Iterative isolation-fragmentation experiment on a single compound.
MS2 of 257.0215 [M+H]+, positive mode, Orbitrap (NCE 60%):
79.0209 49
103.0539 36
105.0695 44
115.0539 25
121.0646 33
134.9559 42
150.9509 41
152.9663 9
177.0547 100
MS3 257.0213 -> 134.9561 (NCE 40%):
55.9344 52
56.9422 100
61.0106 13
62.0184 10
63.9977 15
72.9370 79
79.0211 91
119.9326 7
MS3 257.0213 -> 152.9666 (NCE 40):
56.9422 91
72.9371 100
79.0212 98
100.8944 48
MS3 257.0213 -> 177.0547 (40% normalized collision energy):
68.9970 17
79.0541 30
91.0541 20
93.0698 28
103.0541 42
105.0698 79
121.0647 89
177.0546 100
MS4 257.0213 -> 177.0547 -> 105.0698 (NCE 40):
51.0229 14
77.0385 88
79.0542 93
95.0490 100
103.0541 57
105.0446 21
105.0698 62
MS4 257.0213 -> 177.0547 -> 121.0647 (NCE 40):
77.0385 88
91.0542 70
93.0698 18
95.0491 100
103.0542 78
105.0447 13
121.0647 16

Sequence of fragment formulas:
C10H10O6P+ -(HO3P)-> C10H9O3+ -(C2O2)-> C8H9O+
{"formula": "C10H9O6P", "class": "Coumarins and derivatives", "smiles": "Cc1cc(=O)oc2cc(OP(=O)(O)O)ccc12", "name": "4-Methylumbelliferyl phosphate"}
